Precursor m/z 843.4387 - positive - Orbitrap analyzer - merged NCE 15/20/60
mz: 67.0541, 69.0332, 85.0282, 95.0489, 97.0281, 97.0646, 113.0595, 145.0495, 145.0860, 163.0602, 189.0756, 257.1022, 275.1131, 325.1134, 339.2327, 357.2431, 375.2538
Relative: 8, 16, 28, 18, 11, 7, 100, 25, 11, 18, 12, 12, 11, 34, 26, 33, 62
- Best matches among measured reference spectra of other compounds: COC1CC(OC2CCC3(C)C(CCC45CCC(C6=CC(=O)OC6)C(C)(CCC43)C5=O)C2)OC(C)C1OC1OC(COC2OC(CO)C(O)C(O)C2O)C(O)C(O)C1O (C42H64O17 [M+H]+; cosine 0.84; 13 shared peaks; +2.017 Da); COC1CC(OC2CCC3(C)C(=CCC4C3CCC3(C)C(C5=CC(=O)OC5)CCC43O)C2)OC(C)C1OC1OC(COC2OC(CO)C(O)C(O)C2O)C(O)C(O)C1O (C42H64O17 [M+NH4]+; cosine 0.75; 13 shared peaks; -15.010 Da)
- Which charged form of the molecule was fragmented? [M+H]+
- what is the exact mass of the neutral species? 842.4300
- Molecular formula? C42H66O17
- Main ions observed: 375.2538 C23H35O4+; 325.1134 C12H21O10+; 113.0595 C6H9O2+
- NP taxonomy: Terpenoids > Steroids > Cardenolides
- Top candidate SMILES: CC12CCC3C(CCC4CC(OC5CC(OC)C(OC6OC(COC7OC(CO)C(O)C(O)C7O)C(O)C(O)C6O)C(C)O5)CCC43C)C1(O)CCC2C1=CC(=O)OC1
- Which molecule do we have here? Echujin
- Which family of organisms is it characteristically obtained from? Apocynaceae
